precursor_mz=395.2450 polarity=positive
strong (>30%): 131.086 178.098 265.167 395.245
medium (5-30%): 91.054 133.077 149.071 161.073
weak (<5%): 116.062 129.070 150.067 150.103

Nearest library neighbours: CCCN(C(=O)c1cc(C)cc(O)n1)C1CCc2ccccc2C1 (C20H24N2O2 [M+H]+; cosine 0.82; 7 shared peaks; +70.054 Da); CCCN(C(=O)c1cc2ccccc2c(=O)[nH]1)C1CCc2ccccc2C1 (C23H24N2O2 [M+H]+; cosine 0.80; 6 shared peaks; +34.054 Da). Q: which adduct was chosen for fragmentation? [M+H]+. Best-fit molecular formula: C23H30N4O2. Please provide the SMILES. O=C(c1c[nH]nc1C1CCCN(C2CCCc3ccccc32)C1)N1CCOCC1. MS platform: Bruker timsTOF Pro 2. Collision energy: 20/40/60 eV combined. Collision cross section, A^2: 199.9.
